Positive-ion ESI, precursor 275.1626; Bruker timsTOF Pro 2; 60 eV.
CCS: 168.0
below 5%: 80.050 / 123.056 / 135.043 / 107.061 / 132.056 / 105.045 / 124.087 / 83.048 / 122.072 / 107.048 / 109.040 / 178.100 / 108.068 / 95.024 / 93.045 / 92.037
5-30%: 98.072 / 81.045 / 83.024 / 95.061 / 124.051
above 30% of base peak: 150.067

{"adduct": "[M+H]+", "formula": "C13H18N6O", "groups": "urea, pyrazole", "smiles": "Cn1ccc(NC(=O)Nc2cc(C3CCC3)nn2C)n1"}
